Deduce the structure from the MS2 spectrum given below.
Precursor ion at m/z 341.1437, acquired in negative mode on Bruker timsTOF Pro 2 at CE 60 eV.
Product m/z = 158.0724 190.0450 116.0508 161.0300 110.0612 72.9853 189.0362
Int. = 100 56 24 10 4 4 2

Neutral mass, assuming [M-H]-: 341.1437 + 1.0073 = 342.1510 Da.
At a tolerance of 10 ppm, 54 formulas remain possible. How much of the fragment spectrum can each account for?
C17H24ClFN2O2 -0.2 ppm, 99%
C16H24FN2O3P +0.3 ppm, 100%
C18H22N4OS -1.3 ppm, 100%
C11H19FN10S +3.2 ppm, 100%
C15H23FN4O2S -4.7 ppm, 100%
Candidates C18H22N4OS and C11H19FN10S explain the spectrum equally; C18H22N4OS is correct (-1.3 ppm, RDBE 10).
Can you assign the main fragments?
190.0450 C9H8N3S-, loss of C9H13NO
158.0724 C9H8N3-, loss of C9H13NOS
110.0612 C6H8NO-, loss of C12H13N3S
We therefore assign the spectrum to Cc1ccc(-c2nnc(SCCCC3(C#N)CCOCC3)[nH]2)cc1, a compound of formula C18H22N4OS.
